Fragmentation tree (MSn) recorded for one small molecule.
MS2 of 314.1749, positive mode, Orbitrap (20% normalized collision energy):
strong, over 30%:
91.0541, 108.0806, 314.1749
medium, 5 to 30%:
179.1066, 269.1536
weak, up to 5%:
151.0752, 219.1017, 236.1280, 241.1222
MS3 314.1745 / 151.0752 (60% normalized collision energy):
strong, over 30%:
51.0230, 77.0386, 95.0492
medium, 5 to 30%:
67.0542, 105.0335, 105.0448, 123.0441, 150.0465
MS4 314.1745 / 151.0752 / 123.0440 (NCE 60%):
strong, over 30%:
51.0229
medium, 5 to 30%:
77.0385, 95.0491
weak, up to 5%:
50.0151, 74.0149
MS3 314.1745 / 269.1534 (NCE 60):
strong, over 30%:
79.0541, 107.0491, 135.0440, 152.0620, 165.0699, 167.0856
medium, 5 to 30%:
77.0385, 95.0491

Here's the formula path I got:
C19H24NO3+, minus C10H13NO gives C9H11O2+, minus C2H4 gives C7H7O2+
C19H24NO3+, minus CH3NO gives C18H21O2+
adduct: [M+H]+
formula: C19H23NO3
smiles: CCOc1ccc(CC(=O)NCc2ccccc2)cc1OCC
